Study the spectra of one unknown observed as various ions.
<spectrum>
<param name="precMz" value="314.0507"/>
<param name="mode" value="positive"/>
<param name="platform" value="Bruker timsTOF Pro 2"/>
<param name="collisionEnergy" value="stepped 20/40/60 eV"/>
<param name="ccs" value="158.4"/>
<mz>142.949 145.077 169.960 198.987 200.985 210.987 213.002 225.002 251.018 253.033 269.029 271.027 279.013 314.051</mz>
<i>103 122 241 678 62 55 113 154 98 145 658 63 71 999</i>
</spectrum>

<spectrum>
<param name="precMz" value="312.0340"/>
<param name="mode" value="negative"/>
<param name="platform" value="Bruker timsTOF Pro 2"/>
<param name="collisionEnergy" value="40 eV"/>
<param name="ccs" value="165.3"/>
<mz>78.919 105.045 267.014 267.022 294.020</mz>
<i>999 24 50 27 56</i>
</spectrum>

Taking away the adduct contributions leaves 313.0434 from 314.0507 as [M+H]+, 313.0413 from 312.0340 as [M-H]-.
Which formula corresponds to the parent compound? C12H16BrN3O2. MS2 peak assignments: from the [M+H]+ precursor, 269.029 C11H14BrN2O+; 253.033 C11H14BrN2+; 225.002 C9H10BrN2+; 198.987 C7H8BrN2+; 169.960 C6H5BrN+. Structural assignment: n1c(N2CCCC(O)(C(N)=O)C2)ccc(Br)c1C. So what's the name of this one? 1-(5-bromo-6-methylpyridin-2-yl)-3-hydroxypiperidine-3-carboxamide.
